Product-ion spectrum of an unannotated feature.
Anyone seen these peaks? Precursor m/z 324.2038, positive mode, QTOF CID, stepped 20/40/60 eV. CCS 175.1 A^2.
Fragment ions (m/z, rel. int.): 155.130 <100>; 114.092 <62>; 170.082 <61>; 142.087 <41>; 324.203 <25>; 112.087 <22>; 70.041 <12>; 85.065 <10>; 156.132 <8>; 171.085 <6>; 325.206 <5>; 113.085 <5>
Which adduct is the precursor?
[M+H]+
State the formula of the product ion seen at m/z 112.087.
C5H10N3+
Determine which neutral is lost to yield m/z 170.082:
C7H14N4
So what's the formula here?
C15H25N5O3
Ring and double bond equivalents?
6
SMILES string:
CC(C)n1cnnc1CN(C)C(=O)CN1CCCCC(O)C1=O
